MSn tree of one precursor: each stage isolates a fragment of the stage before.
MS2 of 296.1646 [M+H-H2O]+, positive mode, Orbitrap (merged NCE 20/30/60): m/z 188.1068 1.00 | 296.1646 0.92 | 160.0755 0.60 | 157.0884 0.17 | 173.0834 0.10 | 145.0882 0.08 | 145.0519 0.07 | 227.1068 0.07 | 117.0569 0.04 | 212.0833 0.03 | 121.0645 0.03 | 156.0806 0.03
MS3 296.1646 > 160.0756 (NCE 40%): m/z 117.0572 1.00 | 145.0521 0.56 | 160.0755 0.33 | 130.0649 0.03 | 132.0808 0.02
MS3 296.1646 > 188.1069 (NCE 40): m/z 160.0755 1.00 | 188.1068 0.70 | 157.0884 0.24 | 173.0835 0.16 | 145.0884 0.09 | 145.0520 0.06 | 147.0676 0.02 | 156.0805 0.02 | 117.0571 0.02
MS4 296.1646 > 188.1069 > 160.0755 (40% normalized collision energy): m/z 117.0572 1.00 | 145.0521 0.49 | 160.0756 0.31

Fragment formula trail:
C19H22NO2+ -(C9H12O)-> C10H10NO+
C19H22NO2+ -(C7H8O)-> C12H14NO+ -(C2H4)-> C10H10NO+
Proposed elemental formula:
C19H23NO3
Connectivity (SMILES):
COc1ccc(C(O)(c2ccc(OC)cc2)C2CCCN2)cc1
